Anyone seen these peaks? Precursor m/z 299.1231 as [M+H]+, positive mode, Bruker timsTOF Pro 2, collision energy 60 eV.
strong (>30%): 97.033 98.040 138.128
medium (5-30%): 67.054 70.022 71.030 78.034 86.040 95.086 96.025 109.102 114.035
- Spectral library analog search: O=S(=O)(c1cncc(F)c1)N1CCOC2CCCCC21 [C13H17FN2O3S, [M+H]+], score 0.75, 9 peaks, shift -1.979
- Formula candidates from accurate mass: C12H13F3N6 (+1.5 ppm), C14H19FN2O2S (+2.3 ppm), C9H17F3N6S (-9.8 ppm); 36 CHNOPSFCl formulas within 10 ppm
- Top-ranked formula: C14H19FN2O2S
- Parent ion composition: C14H20FN2O2S+
- Peak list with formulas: 138.128 C9H16N+; 109.102 C8H13+; 98.040 C5H5FN+; 95.086 C7H11+; 67.054 C5H7+
- Resolved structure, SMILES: n1cc(F)cc(S(=O)(=O)N2CCC3(CCCCC3)C2)c1
